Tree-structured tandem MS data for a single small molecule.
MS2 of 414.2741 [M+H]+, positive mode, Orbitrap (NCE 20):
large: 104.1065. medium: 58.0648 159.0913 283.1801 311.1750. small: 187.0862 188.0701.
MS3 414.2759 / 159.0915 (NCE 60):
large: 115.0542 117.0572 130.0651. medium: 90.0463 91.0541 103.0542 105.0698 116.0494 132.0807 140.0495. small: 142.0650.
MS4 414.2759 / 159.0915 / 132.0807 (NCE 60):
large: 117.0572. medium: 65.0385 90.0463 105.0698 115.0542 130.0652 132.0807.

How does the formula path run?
C24H36N3O3+, minus C14H25NO3 gives C10H11N2+, minus CHN gives C9H10N+
1. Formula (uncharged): C24H35N3O3
2. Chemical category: Carboxylic acids and derivatives / Amino acids, peptides, and analogues
3. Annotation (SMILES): CCOCCCNC(=O)C(Cc1c[nH]c2ccccc12)NC(=O)C1CCC(C)CC1
4. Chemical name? N-(3-ETHOXYPROPYL)-3-(1H-INDOL-3-YL)-2-[(4-METHYLCYCLOHEXYL)FORMAMIDO]PROPANAMIDE
